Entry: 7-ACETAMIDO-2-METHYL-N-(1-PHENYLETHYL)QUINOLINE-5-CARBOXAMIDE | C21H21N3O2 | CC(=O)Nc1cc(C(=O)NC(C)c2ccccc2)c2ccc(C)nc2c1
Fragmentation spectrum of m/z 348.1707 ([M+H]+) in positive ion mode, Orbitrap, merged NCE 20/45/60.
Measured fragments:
**large** 202.098 [C11H12N3O+]	348.170 [C21H22N3O2+]
**medium** 105.070 [C8H9+]	159.092 [C10H11N2+]	187.087 [C11H11N2O+]	188.071	203.082	244.108 [C13H14N3O2+]
**small** 229.098 [C13H13N2O2+]
